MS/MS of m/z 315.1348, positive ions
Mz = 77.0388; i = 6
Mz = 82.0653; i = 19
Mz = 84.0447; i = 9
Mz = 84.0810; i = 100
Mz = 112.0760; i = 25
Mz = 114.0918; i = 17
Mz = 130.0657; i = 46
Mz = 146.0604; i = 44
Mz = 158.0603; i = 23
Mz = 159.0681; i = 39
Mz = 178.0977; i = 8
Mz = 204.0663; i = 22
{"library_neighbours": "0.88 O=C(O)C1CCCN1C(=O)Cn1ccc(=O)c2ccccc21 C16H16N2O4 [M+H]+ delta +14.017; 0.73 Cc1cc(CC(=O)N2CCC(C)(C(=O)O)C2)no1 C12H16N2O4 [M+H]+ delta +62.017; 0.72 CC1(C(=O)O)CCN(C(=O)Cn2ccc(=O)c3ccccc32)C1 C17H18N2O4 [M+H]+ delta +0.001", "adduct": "[M+H]+", "formula": "C17H18N2O4", "fragments": "146.0604 C9H8NO+, 130.0657 C9H8N+, 84.0810 C5H10N+", "rdbe": "10", "groups": "carboxylic acid, amide, benzene ring, pyridine, piperidine", "smiles": "c1(=O)ccn(CC(=O)N2CCCCC2C(=O)O)c2ccccc12", "instrument": "Bruker timsTOF Pro 2", "collision_energy": "60 eV", "ccs": "171.6"}
